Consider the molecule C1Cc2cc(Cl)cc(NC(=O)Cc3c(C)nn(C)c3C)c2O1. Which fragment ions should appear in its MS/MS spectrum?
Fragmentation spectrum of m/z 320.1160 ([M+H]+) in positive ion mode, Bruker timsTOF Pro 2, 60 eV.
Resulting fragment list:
m/z (Th): 135.068, 123.092, 109.076, 82.065, 68.050
Abundance: 6, 100, 4, 18, 3
Collision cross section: 183.6
